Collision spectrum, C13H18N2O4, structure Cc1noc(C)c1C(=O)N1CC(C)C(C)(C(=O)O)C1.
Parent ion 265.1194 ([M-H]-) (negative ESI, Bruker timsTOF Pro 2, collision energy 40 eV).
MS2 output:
strong (>30%): 96.045 151.051
medium (5-30%): 123.032 139.051 109.040 81.021 124.027 123.020 94.029 69.034 221.130 78.035
weak (<5%): 65.997 82.029 138.043 164.107
